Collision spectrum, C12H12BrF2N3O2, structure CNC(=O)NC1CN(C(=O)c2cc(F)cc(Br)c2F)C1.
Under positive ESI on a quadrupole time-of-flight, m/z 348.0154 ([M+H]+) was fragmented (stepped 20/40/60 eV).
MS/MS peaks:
113.0719(9) 190.9310(16) 218.9266(79) 272.9831(7) 290.9943(9) 330.0048(9) 348.0154(100)
Collision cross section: 167.6
